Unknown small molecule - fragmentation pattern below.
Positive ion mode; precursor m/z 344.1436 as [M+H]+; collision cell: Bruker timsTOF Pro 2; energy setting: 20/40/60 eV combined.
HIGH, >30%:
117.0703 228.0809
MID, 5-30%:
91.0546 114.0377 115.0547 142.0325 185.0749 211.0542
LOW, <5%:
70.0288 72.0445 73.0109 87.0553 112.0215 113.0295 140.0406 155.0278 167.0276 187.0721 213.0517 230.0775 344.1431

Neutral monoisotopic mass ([M+H]+): 344.1436 - 1.0073 = 343.1363 Da
There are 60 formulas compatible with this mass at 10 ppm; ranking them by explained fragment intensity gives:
C15H22FN3O3S -0.8 ppm, 99%
C18H21N3O2S +2.6 ppm, 99%
C13H22ClN7S +5.0 ppm, 96%
Rather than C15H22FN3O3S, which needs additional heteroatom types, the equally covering C18H21N3O2S is selected (+2.6 ppm, RDBE 10).
Interpretation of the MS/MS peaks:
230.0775 C12H12N3S+, loss of C6H10O2
185.0749 C8H13N2OS+, loss of C10H9NO
142.0325 C6H8NOS+, loss of C12H14N2O
117.0703 C9H9+, loss of C9H13N3O2S
115.0547 C9H7+, loss of C9H15N3O2S
114.0377 C5H8NS+, loss of C13H14N2O2
91.0546 C7H7+, loss of C11H15N3O2S; benzyl/tropylium
72.0445 C3H6NO+, loss of C15H16N2OS
Compound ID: N-(2,3-dihydro-1H-inden-1-yl)-2-(4-methyl-1,3-thiazol-2-yl)morpholine-4-carboxamide; molecular formula C18H21N3O2S; SMILES Cc1csc(C2CN(C(=O)NC3CCc4ccccc43)CCO2)n1
